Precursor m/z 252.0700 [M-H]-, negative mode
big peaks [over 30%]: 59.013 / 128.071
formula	C12H15NO3S
fragments	59.013 C2H3O2-
smiles	O=C(O)CC1CCCN1C(=O)Cc1ccsc1
instrument	Orbitrap ID-X
collision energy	60% (normalized)
